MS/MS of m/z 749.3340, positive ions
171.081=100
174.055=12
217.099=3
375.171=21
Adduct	[2M+H]+
Neutral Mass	374.1630
Formula	C23H22N2O3
Precursor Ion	C46H45N4O6+
Fragments	375.171 C23H23N2O3+, 174.055 C10H8NO2+, 171.081 C12H11O+
Smiles	c1cc2cc(CN(C)C(=O)c3ccc4c(c3)CCC(=O)N4)ccc2cc1OC
Instrument	Bruker timsTOF Pro 2
Collision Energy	40 eV
Ccs	270.4
